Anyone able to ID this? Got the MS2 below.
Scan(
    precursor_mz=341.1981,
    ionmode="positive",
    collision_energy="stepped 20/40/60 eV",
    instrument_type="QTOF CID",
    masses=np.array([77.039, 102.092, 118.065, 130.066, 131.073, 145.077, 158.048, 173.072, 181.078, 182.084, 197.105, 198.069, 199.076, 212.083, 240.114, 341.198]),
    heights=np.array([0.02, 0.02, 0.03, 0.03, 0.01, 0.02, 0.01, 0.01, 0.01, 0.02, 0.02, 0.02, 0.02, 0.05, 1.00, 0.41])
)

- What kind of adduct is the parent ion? [M+H]+
- neutral_monoisotopic_mass: 340.1899
- Formula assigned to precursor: C19H25N4O2+
- MS2 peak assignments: 240.114 C14H14N3O+; 212.083 C12H10N3O+
- The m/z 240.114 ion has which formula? C14H14N3O+
- Assign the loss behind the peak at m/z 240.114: C5H11NO
- State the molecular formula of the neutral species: C19H24N4O2
- Rings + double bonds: 10
- Structure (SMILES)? c1ccccc1-n1nc(C2CC2)c(C)c1NC(=O)N1CCCC(O)C1
